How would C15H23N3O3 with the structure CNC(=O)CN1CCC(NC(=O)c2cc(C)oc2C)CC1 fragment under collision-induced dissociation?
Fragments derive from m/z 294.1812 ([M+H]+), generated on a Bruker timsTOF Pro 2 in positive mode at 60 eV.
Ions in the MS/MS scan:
+++, 30-100%: 123.045 [C7H7O2+]
++, 5-30%: 81.034 [C5H5O+] 95.049 [C6H7O+] 96.081 [C6H10N+]
+, 0-5%: 84.081 [C5H10N+]
